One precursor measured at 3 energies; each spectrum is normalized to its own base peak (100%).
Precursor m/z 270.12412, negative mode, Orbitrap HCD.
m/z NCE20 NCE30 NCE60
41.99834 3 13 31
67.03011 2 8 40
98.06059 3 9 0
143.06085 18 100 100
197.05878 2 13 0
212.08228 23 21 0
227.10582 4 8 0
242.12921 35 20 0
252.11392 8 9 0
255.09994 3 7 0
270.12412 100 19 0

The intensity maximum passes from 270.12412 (C15H16N3O2-) at low energy to 143.06085 (C9H7N2-) at high energy.
ADDUCT: [M-H]-
FRAGMENTS: 242.12921 C14H16N3O-; 212.08228 C12H10N3O-; 197.05878 C11H7N3O-; 143.06085 C9H7N2-; 67.03011 C3H3N2-; 41.99834 CNO-
FORMULA: C15H17N3O2
SMILES: CC(NC(=O)C1(O)CC1)c1ccc(-n2ccnc2)cc1
